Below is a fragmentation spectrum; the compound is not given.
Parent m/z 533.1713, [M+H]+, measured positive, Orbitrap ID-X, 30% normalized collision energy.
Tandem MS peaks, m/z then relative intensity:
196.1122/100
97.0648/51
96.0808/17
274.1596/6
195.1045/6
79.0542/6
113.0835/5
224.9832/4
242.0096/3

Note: [M+H]+ assumed; M = 533.1713 - 1.0073 = 532.1640 Da.
Of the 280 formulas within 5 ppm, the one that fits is C27H27F3N2O4S (-0.6 ppm, RDBE 14).
The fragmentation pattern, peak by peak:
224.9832 C7H4F3O3S+, loss of C20H24N2O
196.1122 C14H14N+, loss of C13H14F3NO4S
113.0835 C6H11NO+, loss of C21H17F3NO3S
97.0648 C6H9O+, loss of C21H19F3N2O3S
96.0808 C6H10N+, loss of C21H18F3NO4S
79.0542 C6H7+, loss of C21H21F3N2O4S
Best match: SMAP-2 (C27H27F3N2O4S), SMILES O=S(=O)(NC1CCCC(N2c3ccccc3CCc3ccccc32)C1O)c1ccc(OC(F)(F)F)cc1
Record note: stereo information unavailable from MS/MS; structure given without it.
